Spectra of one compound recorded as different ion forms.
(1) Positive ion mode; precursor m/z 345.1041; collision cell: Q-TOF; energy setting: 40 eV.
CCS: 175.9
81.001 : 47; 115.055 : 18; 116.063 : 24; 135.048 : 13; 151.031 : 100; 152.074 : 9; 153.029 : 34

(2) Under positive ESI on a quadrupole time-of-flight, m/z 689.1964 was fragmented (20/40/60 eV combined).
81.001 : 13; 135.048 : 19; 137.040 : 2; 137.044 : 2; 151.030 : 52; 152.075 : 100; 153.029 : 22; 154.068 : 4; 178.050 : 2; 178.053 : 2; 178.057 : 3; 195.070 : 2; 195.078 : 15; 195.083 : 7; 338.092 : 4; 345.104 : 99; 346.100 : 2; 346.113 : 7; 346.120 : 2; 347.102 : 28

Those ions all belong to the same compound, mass 344.0968 from 345.1041 as [M+H]+, 344.0946 from 689.1964 as [2M+H]+.
Formula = C15H21ClN2O3S
Fragments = from the [2M+H]+ precursor, 152.075 C5H14NO2S+; 151.030 C9H8Cl+; 135.048 C5H11O2S+; 81.001 CH5O2S+
Smiles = C(C)(CCS(C)(=O)=O)NC(=O)NC1CCc2cc(Cl)ccc21
